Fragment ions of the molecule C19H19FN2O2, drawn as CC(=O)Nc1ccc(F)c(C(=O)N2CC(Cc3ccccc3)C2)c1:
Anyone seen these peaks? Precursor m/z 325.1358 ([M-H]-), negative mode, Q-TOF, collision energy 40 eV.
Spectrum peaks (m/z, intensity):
strong (>30%): 145.0410 [C8H5N2O-] 165.0470 [C8H6FN2O-] 205.0413 [C10H6FN2O2-] 325.1363 [C19H18FN2O2-]
medium (5-30%): 90.0355 [C6H4N-] 110.0412 [C6H5FN-] 136.0201 [C7H3FNO-] 151.0441 [C8H6FNO-] 152.0507 163.0314 [C8H4FN2O-] 164.0477 177.0463 190.0182 [C9H3FN2O2-] 207.0576 [C10H8FN2O2-] 283.1254 [C17H16FN2O-]
weak (<5%): 109.0334 [C6H4FN-]
CCS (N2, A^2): 178.9
